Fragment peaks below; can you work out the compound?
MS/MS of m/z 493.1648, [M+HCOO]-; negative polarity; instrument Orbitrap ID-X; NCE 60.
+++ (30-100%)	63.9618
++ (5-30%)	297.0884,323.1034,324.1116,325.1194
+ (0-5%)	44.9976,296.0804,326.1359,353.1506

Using [M+HCOO]-, the arithmetic 493.1648 - 44.9982 gives 448.1666 Da for M.
Accurate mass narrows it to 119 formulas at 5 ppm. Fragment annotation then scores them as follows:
C22H28N2O6S -0.5 ppm, 100%
C18H24F4N6OS -0.5 ppm, 100%
C24H33O2PS2 +1.4 ppm, 100%
C18H25ClN10S -1.5 ppm, 100%
C24H33O2PS2 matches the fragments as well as C22H28N2O6S; still, the formula is C22H28N2O6S (-0.5 ppm, RDBE 10).
Assigned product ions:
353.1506 C20H21N2O4-, loss of C3H8O4S
325.1194 C18H17N2O4-, loss of C5H12O4S
63.9618 O2S-, loss of C23H29N2O6
Annotation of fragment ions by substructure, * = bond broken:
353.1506 *CN(*)c1ccc(NC(=O)c2cc(OCC)c(OCC)c(OCC)c2)cc1
Pretty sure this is CCOc1cc(C(=O)Nc2ccc(N3CCCS3(=O)=O)cc2)cc(OCC)c1OCC - formula checks out as C22H28N2O6S.
